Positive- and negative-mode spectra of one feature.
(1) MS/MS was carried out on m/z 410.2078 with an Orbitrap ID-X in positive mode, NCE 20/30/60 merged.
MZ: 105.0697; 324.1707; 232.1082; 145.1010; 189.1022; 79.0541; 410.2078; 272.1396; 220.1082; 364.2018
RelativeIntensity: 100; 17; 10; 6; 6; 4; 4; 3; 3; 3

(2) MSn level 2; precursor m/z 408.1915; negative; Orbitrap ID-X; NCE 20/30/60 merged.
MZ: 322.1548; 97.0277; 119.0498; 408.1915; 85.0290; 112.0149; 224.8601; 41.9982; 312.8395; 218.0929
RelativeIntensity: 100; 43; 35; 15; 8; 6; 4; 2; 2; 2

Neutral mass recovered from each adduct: 409.2005 from 410.2078 as [M+H]+, 409.1988 from 408.1915 as [M-H]-.
What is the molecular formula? C23H27N3O4
What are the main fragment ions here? from the [M-H]- precursor, 322.1548 C19H20N3O2-, 119.0498 C8H7O-, 97.0277 C3H3N3O-, 85.0290 C4H5O2-
Structure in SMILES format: Cc1ccc(Cn2nc(CCCc3ccc(OC(C)(C)C(=O)O)cc3)[nH]c2=O)cc1
